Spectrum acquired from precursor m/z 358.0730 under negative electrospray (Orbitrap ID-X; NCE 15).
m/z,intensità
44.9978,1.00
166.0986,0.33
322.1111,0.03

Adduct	[M+HCOO]-
Formula	C14H17Cl2N3O
Fragments	166.0986 C8H12N3O-
Name	Hexaconazole
Smiles	CCCCC(O)(Cn1cncn1)c1ccc(Cl)cc1Cl
